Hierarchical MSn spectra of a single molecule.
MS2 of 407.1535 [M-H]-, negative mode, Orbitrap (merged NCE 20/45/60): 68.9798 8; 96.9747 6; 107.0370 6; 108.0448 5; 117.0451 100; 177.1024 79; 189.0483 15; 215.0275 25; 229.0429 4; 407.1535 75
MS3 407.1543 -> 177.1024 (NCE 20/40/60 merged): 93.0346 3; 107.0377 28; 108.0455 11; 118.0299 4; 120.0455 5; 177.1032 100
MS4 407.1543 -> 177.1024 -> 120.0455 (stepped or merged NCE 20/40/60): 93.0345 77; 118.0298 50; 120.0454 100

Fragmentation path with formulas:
C22H23N4O2S- -(C12H10N2OS)-> C10H13N2O- -(C3H7N)-> C7H6NO-
1. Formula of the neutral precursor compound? C22H24N4O2S
2. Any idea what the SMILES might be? COc1ccccc1N1CCN(C(=O)Cc2csc(Nc3ccccc3)n2)CC1
